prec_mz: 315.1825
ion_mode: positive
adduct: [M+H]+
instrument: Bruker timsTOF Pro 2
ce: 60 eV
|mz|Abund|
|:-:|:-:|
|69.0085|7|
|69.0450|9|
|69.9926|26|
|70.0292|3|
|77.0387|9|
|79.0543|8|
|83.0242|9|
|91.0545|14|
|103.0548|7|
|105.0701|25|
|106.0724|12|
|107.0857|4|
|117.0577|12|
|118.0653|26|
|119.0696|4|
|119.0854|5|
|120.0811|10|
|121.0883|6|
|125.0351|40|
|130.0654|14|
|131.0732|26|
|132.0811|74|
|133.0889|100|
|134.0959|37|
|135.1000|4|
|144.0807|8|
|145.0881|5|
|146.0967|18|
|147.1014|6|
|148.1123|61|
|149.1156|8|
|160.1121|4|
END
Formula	C17H22N4O2
Smiles	Cc1cc(NC(=O)N2CCN(c3cccc(C)c3C)CC2)no1
Name	4-(2,3-dimethylphenyl)-N-(5-methyl-1,2-oxazol-3-yl)piperazine-1-carboxamide
